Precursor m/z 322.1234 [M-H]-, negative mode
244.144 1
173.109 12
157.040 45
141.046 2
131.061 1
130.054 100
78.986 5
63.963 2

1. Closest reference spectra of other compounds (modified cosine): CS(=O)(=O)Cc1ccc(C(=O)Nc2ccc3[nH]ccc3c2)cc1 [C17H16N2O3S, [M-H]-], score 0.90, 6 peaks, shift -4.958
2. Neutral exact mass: 323.1304
3. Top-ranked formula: C15H21N3O3S
4. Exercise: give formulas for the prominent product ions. 173.109 C11H13N2-, 157.040 C9H5N2O-, 130.054 C8H6N2-, 78.986 CH3O2S-
5. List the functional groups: amide, sulfonamide, benzene ring, indole
6. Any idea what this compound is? 2-(N-methylmethanesulfonamido)-N-(1-propyl-1H-indol-6-yl)acetamide
7. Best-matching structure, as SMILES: c1cc(NC(=O)CN(C)S(C)(=O)=O)cc2c1ccn2CCC
8. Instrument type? Bruker timsTOF Pro 2
9. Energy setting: 60 eV
10. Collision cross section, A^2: 189.8
